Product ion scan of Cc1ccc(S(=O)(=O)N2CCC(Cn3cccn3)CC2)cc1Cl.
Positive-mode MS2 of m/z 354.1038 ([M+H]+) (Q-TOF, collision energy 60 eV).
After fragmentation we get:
30-100%: 125.016. 5-30%: 89.039 [C7H5+] 99.000. 0-5%: 153.023 96.082 [C6H10N+] 82.066 [C5H8N+].
